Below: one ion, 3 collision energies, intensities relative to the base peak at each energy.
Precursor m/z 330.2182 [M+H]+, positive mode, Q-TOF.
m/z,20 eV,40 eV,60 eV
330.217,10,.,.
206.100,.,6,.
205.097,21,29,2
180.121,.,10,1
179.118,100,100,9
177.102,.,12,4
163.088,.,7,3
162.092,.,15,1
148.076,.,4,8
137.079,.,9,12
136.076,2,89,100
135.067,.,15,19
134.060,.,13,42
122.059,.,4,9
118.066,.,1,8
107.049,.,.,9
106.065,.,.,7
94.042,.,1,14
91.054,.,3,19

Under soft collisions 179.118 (C10H15N2O+) leads; under hard collisions 136.076 (C8H10NO+) leads.
- What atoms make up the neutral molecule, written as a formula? C19H27N3O2
- Structure, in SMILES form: O=C(NCC1(C2CC2)CCC1)N1CCN(c2cccc(O)c2)CC1
